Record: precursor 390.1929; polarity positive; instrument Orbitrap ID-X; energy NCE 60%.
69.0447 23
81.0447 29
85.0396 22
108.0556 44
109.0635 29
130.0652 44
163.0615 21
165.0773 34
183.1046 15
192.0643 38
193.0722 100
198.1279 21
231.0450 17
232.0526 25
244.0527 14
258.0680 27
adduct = [M+H]+
formula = C22H23N5O2
fragments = 193.0722 C8H9N4O2+, 192.0643 C8H8N4O2+, 165.0773 C7H9N4O+, 130.0652 C9H8N+, 108.0556 C5H6N3+
rdbe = 14
